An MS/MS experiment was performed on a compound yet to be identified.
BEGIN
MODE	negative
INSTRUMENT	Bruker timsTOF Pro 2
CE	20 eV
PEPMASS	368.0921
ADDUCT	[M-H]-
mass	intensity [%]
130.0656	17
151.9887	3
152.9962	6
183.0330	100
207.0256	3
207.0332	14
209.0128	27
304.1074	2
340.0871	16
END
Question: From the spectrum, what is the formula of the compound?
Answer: C18H16ClN5O2
Question: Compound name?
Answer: N-[2-chloro-5-(methylcarbamoyl)phenyl]-1-(3-methylphenyl)-1H-1,2,3-triazole-4-carboxamide
Question: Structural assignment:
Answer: CNC(=O)c1ccc(Cl)c(NC(=O)c2cn(-c3cccc(C)c3)nn2)c1
